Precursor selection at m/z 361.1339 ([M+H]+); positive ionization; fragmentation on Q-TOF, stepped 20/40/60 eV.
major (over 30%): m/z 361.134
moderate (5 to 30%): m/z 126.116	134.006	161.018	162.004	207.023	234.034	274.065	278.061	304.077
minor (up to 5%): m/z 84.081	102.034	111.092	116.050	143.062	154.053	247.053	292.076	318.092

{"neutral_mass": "360.1256", "precursor_ion": "C17H21N4O3S+", "fragments": "304.077 C14H14N3O3S+; 278.061 C12H12N3O3S+; 234.034 C10H8N3O2S+; 161.018 C8H5N2S+; 126.116 C7H14N2+", "formula": "C17H20N4O3S", "rdbe": "10", "groups": "amide, tertiary amine, sulfonamide, benzene ring, pyridine, piperazine", "smiles": "NS(=O)(=O)c1cccc2c(C(=O)N3CCN(C4CC4)CC3)nccc12"}
